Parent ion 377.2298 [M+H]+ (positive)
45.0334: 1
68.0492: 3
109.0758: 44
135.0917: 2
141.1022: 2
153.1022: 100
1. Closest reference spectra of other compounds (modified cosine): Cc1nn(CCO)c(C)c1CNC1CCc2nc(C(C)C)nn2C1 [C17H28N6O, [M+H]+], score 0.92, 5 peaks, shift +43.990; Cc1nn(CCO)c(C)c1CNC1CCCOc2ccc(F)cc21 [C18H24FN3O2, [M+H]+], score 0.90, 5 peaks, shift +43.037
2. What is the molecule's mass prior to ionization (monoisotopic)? 376.2223
3. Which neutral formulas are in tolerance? C18H33F5S (+0.6 ppm), C18H28N6O3 (+0.6 ppm), C18H36N2O2S2 (+1.9 ppm), C15H32ClF3N4O (+2.3 ppm), C17H32F4O4 (-3.1 ppm); 20 CHNOPSFCl formulas within 5 ppm
4. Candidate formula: C18H28N6O3
5. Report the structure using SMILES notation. Cc1nn(CCO)c(C)c1CNC1CCN(c2cc(=O)n(C)c(=O)n2C)C1
6. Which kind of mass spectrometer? Orbitrap ID-X
7. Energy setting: stepped or merged NCE 15/20/60
